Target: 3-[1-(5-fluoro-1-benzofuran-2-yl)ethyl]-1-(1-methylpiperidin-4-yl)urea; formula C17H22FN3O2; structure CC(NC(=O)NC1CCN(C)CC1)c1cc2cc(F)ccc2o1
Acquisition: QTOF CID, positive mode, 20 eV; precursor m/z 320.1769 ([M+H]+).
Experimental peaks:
tall, over 30%: 98.0968 [C6H12N+] 115.1232 [C6H15N2+] 141.1025 [C7H13N2O+] 320.1771 [C17H23FN3O2+] | medium, 5 to 30%: 163.0558 [C10H8FO+] | short, up to 5%: 158.1294 [C7H16N3O+]
